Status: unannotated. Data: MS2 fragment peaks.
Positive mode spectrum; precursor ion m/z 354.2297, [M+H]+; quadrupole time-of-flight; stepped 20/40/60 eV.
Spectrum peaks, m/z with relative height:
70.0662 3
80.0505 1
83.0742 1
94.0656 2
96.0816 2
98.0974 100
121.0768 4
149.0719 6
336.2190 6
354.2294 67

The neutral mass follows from [M+H]+ as 354.2297 - 1.0073 = 353.2224 Da.
Formula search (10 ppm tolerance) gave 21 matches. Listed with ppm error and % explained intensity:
C17H28FN5O2 -0.8 ppm, 100%
C18H32N3O2P -2.2 ppm, 100%
C20H27N5O +2.4 ppm, 100%
Candidate C20H27N5O preferred (+2.4 ppm, RDBE 10); candidates such as C17H28FN5O2 achieve the same coverage only with more heteroatom kinds.
Which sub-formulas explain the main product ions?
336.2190 C20H26N5+, loss of water (H2O)
149.0719 C8H9N2O+, loss of C12H19N3
121.0768 C7H9N2+, loss of C13H19N3O
98.0974 C6H12N+, loss of C14H16N4O
70.0662 C4H8N+, loss of C16H20N4O
Fragmentation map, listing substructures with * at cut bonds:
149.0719 *C(=O)C1CC1c1cnn(C)c1
121.0768 *C1CC1c1cnn(C)c1
98.0974 *C1CCN(C)CC1
These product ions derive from CN1CCC(Nc2ccccc2NC(=O)C2CC2c2cnn(C)c2)CC1, molecular formula C20H27N5O.
